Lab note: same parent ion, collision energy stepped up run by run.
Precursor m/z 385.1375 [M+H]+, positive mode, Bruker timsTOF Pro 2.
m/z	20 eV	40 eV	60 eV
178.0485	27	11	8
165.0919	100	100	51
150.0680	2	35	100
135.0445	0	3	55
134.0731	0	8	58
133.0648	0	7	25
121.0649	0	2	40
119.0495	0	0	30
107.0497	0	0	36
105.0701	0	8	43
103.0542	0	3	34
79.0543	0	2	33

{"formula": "C18H19F3N2O4", "smiles": "COc1ccc(CCNC(=O)Nc2ccc(OC(F)(F)F)cc2)cc1OC"}
